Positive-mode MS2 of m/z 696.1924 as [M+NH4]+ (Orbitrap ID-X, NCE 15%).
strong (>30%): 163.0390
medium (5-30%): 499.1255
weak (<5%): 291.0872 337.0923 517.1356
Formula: C34H30O15
Groups: carboxylic acid; ester; phenol; alcohol; benzene ring
Smiles: c1(O)ccc(C=CC(=O)OC2CC(O)(C(=O)O)CC(OC(=O)C=Cc3ccc(O)c(O)c3)C2OC(=O)C=Cc2ccc(O)c(O)c2)cc1O
Name: 3,4,5-tricaffeoylquinic acid
Reported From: Ipomoea batatas, Artemisia annua
